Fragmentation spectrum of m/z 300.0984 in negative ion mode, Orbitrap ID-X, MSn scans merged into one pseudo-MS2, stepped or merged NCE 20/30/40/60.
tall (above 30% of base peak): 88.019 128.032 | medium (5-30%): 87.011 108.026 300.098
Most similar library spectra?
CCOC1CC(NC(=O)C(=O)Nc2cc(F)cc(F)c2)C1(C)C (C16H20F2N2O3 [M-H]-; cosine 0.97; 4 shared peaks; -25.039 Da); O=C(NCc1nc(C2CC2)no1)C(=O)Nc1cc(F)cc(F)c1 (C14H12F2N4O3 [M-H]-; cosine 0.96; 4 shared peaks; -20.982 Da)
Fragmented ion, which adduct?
[M-H]-
Which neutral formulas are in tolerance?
C12H19ClF3NO2 (+0.1 ppm), C13H17F2N3OS (-1.2 ppm), C9H16N7O3P (+1.5 ppm), C10H15F4N3O3 (+2.4 ppm), C9H24N3O2PS2 (+3.1 ppm); 16 CHNOPSFCl formulas within 5 ppm
Provide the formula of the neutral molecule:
C13H17F2N3OS
Ion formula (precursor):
C13H16F2N3OS-
Rings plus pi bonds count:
6
Structural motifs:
tertiary amine; aniline nitrogen; benzene ring; morpholine; aryl fluoride
Canonical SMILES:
Fc1cc(F)cc(NC(=S)NCCN2CCOCC2)c1
Which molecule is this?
1-(3,5-difluorophenyl)-3-[2-(morpholin-4-yl)ethyl]thiourea
